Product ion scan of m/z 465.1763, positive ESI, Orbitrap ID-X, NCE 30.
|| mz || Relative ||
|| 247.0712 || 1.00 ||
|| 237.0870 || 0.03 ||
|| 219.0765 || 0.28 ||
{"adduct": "[M+H]+", "neutral_mass": "464.1696", "formula": "C24H24N4O6", "rdbe": "15", "smiles": "COC(=O)C(Cc1c[nH]c2ccccc12)NC(=O)Cn1cnc2cc(OC)c(OC)cc2c1=O"}
